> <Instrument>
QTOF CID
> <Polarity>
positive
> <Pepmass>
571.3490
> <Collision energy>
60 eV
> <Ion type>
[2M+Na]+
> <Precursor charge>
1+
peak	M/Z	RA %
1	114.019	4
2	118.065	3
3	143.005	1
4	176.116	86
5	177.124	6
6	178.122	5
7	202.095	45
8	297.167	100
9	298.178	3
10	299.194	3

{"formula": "C15H22N4O", "groups": "amide; pyrazole", "smiles": "CCC(C)n1nc(NC(=O)c2[nH]c(C)cc2C)cc1C"}
